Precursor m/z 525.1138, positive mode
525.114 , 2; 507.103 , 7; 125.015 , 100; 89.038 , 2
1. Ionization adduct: [M+H]+
2. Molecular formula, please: C23H20ClF3N4O5
3. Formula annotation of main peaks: 507.103 C23H19ClF3N4O4+; 125.015 C7H6Cl+
4. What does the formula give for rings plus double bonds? 14
5. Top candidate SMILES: Cn1c(=O)n(CCCO)c(=O)c2c1nc(Oc1cccc(OC(F)(F)F)c1)n2Cc1ccc(Cl)cc1
6. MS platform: Orbitrap ID-X
7. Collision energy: merged NCE 20/30/60
